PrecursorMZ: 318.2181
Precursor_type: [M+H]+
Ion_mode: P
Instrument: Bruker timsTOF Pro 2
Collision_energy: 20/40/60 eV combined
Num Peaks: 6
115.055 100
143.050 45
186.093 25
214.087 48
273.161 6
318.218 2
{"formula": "C18H27N3O2", "fragments": "273.161 C16H21N2O2+, 214.087 C13H12NO2+, 186.093 C12H12NO+, 143.050 C10H7O+, 115.055 C9H7+", "groups": "amide, tertiary amine, benzene ring", "name": "2-{[1-(dimethylamino)-2,3-dihydro-1H-inden-1-yl]formamido}-N-propylpropanamide", "smiles": "CCCNC(=O)C(C)NC(=O)C1(N(C)C)CCc2ccccc21"}
